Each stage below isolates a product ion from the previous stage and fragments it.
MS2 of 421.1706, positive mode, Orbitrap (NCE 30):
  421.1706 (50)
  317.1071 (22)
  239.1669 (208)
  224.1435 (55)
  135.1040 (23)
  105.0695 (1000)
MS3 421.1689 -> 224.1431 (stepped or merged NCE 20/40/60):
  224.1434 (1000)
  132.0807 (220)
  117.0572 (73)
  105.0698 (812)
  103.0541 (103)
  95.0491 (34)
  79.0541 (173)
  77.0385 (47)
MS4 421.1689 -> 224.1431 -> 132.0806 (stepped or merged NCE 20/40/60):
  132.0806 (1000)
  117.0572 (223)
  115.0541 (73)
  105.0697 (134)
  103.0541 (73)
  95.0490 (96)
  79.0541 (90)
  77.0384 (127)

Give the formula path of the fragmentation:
C23H25N4O2S+ -(C7H7N3O2S)-> C16H18N+ -(C7H8)-> C9H10N+
Adduct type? [M+H]+
Chemical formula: C23H24N4O2S
Any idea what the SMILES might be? Cc1ccccc1CN(c1ccc(C(C)C)cc1)S(=O)(=O)c1cccn2cnnc12
